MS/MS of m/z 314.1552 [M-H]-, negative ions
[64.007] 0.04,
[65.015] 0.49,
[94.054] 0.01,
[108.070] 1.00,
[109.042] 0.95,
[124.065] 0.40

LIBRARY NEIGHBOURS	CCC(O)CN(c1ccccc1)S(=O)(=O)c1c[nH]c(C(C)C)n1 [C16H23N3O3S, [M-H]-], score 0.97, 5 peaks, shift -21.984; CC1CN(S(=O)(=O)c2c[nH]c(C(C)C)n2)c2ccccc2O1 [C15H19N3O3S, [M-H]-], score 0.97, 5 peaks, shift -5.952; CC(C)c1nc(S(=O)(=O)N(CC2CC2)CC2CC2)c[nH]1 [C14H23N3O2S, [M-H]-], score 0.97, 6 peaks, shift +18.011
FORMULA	C14H25N3O3S
GROUPS	sulfonamide, piperidine, imidazole
SMILES	CCOCC1CCCN(S(=O)(=O)c2c[nH]c(C(C)C)n2)C1
INSTRUMENT	Bruker timsTOF Pro 2
COLLISION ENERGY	60 eV
CCS	173.9
